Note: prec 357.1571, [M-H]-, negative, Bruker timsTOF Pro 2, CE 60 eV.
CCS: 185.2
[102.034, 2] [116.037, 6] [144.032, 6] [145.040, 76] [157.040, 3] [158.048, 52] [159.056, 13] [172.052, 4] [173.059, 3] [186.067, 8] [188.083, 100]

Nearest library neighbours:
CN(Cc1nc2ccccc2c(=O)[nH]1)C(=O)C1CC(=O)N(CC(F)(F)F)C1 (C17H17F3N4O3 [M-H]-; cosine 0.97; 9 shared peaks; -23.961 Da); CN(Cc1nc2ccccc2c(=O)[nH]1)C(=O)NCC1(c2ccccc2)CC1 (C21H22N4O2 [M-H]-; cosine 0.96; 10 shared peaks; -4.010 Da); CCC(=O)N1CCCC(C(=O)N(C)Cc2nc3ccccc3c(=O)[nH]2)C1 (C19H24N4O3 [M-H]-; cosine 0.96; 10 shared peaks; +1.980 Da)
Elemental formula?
C18H22N4O4
What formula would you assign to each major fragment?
188.083 C10H10N3O-, 158.048 C9H6N2O-, 145.040 C8H5N2O-
Structure, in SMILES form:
O=C1CC(C(=O)N(C)Cc2nc3ccccc3c(=O)[nH]2)CN1CCOC
Give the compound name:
1-(2-methoxyethyl)-N-methyl-5-oxo-N-[(4-oxo-3,4-dihydroquinazolin-2-yl)methyl]pyrrolidine-3-carboxamide
